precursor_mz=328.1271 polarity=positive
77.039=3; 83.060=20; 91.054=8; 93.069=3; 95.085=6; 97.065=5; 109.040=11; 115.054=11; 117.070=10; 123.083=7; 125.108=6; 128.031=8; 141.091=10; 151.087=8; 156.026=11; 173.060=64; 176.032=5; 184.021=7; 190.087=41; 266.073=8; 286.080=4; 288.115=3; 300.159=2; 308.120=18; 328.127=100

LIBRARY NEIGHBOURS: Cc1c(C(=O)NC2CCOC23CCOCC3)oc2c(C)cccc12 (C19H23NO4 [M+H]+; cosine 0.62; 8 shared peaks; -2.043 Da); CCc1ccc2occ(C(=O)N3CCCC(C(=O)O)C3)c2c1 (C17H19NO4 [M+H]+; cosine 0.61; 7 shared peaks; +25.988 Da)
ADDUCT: [M+H]+
NEUTRAL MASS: 327.1195
CANDIDATE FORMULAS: C15H16F3N3O2 (+1.1 ppm), C10H19F6N3S (-1.7 ppm), C11H18N7O3P (-3.2 ppm); 53 CHNOPSFCl formulas within 10 ppm
FORMULA: C15H16F3N3O2
PRECURSOR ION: C15H17F3N3O2+
FRAGMENTS: 308.120 C15H16F2N3O2+; 266.073 C12H10F2N3O2+; 184.021 C8H4F2NO2+; 156.026 C7H4F2NO+; 151.087 C8H11N2O+; 128.031 C6H4F2N+; 109.040 C5H5N2O+; 83.060 C4H7N2+
RDBE: 8
SMILES: CC(C)c1cc(C(=O)Nc2ccc(O)c(C(F)(F)F)c2)n(C)n1
NAME: N-[4-hydroxy-3-(trifluoromethyl)phenyl]-1-methyl-3-(propan-2-yl)-1H-pyrazole-5-carboxamide
INSTRUMENT: Bruker timsTOF Pro 2
COLLISION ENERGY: 20/40/60 eV combined
CCS: 180.2
